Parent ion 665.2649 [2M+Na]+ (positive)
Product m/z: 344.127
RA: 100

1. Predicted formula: C17H20FNO4
2. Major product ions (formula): 344.127 C17H20FNNaO4+
3. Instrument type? Bruker timsTOF Pro 2
4. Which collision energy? 20/40/60 eV combined
5. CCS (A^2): 240.6
